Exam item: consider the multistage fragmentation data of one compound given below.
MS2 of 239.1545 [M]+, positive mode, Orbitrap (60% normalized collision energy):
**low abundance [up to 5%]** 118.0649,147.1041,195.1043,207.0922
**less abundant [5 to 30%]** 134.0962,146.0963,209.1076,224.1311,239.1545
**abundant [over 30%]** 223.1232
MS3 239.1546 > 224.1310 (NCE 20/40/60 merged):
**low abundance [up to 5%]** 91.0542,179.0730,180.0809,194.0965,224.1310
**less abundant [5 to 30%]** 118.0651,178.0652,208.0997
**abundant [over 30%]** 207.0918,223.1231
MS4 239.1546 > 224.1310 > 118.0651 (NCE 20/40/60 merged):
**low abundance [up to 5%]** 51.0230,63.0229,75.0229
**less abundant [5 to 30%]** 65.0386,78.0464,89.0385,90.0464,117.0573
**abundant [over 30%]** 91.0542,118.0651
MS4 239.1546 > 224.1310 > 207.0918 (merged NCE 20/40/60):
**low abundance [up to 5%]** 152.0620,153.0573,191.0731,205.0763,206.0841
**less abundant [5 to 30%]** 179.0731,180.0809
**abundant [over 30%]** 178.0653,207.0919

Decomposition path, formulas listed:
C16H19N2+ -(CH3)-> C15H16N2+ -(C7H8N)-> C8H8N+
C16H19N2+ -(CH3)-> C15H16N2+ -(CH5)-> C14H11N2+
1. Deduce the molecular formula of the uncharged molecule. C16H19N2+
2. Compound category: Styrenes
3. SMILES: CN(C)c1ccc(C=Cc2cccc[n+]2C)cc1
